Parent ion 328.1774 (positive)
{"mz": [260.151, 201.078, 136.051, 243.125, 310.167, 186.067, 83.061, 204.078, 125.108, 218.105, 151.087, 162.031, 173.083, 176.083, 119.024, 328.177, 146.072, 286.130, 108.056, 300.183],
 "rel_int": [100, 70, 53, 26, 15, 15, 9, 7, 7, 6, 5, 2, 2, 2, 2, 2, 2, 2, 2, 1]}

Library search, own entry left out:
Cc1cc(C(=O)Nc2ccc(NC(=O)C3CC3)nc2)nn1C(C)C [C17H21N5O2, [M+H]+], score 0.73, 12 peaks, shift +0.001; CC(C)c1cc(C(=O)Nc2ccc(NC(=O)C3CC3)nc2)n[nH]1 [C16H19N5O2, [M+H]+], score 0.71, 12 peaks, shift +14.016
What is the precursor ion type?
[M+H]+
Formulas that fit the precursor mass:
C14H22FN5O3 (-1.7 ppm), C17H21N5O2 (+1.8 ppm), C13H26FNO7 (+2.4 ppm), C10H26N5O5P (+9.1 ppm); 30 CHNOPSFCl formulas within 10 ppm
Formula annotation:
C17H21N5O2
Major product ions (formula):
310.167 C17H20N5O+; 260.151 C13H18N5O+; 243.125 C13H15N4O+; 201.078 C10H9N4O+; 136.051 C6H6N3O+
Inferred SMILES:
CC(C)c1cc(C(=O)Nc2ccc(NC(=O)C3CC3)nc2)n(C)n1
Chemical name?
N-(6-cyclopropaneamidopyridin-3-yl)-1-methyl-3-(propan-2-yl)-1H-pyrazole-5-carboxamide
Instrument:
Bruker timsTOF Pro 2
Energy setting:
40 eV
Collision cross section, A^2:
192.8
